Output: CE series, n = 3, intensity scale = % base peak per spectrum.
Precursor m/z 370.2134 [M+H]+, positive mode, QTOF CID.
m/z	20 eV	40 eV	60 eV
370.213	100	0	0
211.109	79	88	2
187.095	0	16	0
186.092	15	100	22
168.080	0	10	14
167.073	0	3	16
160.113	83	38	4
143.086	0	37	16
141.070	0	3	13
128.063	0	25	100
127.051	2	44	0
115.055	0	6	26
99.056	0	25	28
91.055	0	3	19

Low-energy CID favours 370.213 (C21H28N3O3+), whereas high-energy CID favours 128.063 (C10H8+).
Formula	C21H27N3O3
Smiles	O=C(NC1CCN(C2CCOCC2)C1=O)N1CCC=C(c2ccccc2)C1
